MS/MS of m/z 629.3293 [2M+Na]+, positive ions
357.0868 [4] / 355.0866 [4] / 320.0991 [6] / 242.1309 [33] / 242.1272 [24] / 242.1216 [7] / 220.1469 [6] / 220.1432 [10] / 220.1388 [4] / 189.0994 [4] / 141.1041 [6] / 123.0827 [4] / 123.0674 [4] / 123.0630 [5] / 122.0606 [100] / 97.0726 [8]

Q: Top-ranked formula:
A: C15H21N5O2
Q: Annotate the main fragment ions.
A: 242.1272 C12H17N3NaO+, 122.0606 C7H8NO+, 97.0726 C3H10N2Na+
Q: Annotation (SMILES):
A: C1C(c2nc(C)no2)N(C)CCN1C(=O)c1ccc(C)n1C
Q: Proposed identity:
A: 4-(1,5-dimethyl-1H-pyrrole-2-carbonyl)-1-methyl-2-(3-methyl-1,2,4-oxadiazol-5-yl)piperazine
Q: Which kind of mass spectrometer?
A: Bruker timsTOF Pro 2
Q: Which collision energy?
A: 60 eV
Q: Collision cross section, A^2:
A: 242.8
